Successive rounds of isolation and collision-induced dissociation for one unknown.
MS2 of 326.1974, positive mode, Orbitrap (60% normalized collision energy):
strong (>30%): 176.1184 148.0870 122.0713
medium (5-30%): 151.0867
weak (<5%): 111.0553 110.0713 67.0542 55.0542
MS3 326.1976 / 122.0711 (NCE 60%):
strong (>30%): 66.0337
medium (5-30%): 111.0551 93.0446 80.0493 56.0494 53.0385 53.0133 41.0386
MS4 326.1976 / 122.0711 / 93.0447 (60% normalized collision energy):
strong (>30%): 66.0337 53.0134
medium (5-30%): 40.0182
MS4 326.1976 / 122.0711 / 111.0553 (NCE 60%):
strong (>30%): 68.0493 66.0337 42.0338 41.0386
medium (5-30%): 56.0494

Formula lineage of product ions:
C18H24N5O+, minus C12H16N2O gives C6H8N3+, minus CH3N gives C5H5N2+
1. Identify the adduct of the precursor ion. [M+H]+
2. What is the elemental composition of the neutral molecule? C18H23N5O
3. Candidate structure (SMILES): Cc1ccnc(N2CCC(n3nc4c(cc3=O)CCCC4)CC2)n1
